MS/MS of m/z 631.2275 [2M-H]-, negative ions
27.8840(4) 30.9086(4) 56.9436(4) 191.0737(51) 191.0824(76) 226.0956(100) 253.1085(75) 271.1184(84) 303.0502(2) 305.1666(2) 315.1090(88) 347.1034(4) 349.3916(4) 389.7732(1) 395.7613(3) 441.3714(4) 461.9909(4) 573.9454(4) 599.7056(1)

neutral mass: 316.1172
formula: C15H16N4O4
groups: carboxylic acid, amide, pyridine, pyrazole
smiles: c1cc(NC(=O)c2cc3c([nH]c2=O)CCCC3)nn1CC(=O)O
name: 2-[3-(2-oxo-1,2,5,6,7,8-hexahydroquinoline-3-amido)-1H-pyrazol-1-yl]acetic acid
instrument: Bruker timsTOF Pro 2
collision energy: 40 eV
ccs: 210.7
